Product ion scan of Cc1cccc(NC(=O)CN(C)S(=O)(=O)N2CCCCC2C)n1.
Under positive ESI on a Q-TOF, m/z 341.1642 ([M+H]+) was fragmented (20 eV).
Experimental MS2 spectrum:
strong (>30%): 242.060 [C9H12N3O3S+] 341.165 [C15H25N4O3S+]
medium (5-30%): 171.023 178.098 [C9H12N3O+] 214.065 [C8H12N3O2S+]
weak (<5%): 100.113 [C6H14N+] 119.061 [C7H7N2+] 205.101 [C8H17N2O2S+]
